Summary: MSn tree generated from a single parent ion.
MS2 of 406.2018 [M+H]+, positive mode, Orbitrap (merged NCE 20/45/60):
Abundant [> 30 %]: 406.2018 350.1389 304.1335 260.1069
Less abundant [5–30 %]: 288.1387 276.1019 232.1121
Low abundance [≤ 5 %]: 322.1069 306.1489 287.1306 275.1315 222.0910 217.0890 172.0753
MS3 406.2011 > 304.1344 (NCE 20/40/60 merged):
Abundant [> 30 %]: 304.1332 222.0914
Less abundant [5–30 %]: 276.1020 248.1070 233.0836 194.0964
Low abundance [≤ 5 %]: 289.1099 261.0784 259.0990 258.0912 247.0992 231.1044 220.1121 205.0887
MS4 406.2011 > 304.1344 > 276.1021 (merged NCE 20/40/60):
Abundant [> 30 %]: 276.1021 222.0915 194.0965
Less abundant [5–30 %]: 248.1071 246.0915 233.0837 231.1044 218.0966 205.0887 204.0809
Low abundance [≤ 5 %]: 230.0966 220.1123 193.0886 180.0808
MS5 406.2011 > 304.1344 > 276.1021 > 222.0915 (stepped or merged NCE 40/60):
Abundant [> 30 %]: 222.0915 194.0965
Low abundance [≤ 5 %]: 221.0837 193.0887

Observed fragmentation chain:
C25H28NO4+ -(C5H10O2)-> C20H18NO2+ -(C2H4)-> C18H14NO2+ -(C3H2O)-> C15H12NO+
- Molecular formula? C25H27NO4
- 2D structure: Cc1nc2ccccc2c(-c2ccc3c(c2)CCCO3)c1C(OC(C)(C)C)C(=O)O
